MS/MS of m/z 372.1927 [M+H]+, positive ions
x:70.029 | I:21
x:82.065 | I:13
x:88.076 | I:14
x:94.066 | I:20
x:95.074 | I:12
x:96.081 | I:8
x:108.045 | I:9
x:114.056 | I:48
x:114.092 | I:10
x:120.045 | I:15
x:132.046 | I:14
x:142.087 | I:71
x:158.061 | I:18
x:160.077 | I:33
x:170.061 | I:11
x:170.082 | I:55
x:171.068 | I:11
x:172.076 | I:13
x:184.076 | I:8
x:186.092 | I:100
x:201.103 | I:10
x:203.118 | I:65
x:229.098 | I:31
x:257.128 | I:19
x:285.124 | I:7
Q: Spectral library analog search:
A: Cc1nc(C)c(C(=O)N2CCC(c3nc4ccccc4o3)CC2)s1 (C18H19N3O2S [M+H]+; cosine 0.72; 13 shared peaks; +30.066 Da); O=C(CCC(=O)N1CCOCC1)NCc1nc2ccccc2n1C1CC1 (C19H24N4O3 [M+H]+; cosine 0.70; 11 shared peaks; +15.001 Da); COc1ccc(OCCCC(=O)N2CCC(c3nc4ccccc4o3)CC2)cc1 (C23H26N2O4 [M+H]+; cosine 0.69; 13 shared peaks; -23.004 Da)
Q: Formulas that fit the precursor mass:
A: C13H31ClN5O3P (+0.3 ppm), C13H22F5N7 (-0.7 ppm), C20H25N3O4 (+2.5 ppm), C16H29F3NO3P (+4.6 ppm), C11H24F3N9S (+7.2 ppm); 57 CHNOPSFCl formulas within 10 ppm
Q: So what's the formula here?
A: C20H25N3O4
Q: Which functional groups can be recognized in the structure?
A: amide, benzene ring, piperidine, morpholine
Q: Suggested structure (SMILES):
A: n1c(C2CCN(C(=O)CCC(=O)N3CCOCC3)CC2)oc2ccccc12
Q: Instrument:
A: Bruker timsTOF Pro 2
Q: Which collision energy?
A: 60 eV
Q: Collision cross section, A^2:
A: 192.9
